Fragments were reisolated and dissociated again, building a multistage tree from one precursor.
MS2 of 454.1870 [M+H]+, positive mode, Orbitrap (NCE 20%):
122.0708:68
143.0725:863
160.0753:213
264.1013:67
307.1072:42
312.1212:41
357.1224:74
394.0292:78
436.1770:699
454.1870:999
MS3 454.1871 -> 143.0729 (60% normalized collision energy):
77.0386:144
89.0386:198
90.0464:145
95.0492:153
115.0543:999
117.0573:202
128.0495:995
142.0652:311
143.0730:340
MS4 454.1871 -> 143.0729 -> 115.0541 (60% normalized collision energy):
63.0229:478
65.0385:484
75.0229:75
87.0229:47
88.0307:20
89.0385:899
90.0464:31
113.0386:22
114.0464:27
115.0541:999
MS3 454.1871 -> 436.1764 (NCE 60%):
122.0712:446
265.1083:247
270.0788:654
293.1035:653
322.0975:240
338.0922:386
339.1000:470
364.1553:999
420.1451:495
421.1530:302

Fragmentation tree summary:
C26H24N5O3+ -(C16H15N4O3)-> C10H9N+ -(CH2N)-> C9H7+
C26H24N5O3+ -(H2O)-> C26H22N5O2+
Best-fit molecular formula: C26H23N5O3
Structure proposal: COc1ccc(NC(=O)c2cc(C)nc3cc(C)nn23)cc1OCc1ccc2ccccc2n1
